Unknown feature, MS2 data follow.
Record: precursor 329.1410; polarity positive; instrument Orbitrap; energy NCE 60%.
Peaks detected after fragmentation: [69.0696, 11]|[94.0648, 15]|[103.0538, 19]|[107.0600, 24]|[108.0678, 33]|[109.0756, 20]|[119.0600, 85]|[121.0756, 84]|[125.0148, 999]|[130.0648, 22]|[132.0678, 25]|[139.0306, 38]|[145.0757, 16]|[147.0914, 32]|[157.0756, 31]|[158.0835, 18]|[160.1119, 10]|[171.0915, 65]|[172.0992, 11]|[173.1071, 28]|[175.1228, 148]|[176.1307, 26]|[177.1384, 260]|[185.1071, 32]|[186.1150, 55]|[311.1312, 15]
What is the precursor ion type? [M+H]+. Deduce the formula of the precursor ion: C19H22ClN2O+. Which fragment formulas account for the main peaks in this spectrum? 177.1384 C11H17N2+; 175.1228 C11H15N2+; 125.0148 C7H6Cl+; 121.0756 C7H9N2+; 119.0600 C7H7N2+. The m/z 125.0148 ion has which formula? C7H6Cl+. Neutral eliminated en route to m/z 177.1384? C8H5ClO. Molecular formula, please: C19H21ClN2O. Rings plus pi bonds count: 10. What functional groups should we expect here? amide; aniline nitrogen; benzene ring; piperidine; aryl chloride. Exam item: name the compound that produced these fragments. 2-(4-chlorophenyl)-N-(2-piperidin-1-ylphenyl)acetamide. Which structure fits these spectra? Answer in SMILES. O=C(Cc1ccc(Cl)cc1)Nc1ccccc1N1CCCCC1.
